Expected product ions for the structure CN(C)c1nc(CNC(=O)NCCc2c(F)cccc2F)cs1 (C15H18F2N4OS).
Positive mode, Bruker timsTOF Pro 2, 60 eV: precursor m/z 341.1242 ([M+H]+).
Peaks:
peak_mz | Abundance | assignment
--- | --- | ---
70.9953 | 28 | 
71.0606 | 25 | C3H7N2+
72.9912 | 3 | 
88.0219 | 5 | 
97.0764 | 71 | 
98.0062 | 6 | C4H4NS+
100.0219 | 8 | C4H6NS+
101.0385 | 10 | C8H5+
114.0375 | 10 | 
121.0456 | 7 | 
141.0488 | 100 | 
143.0445 | 5 | 
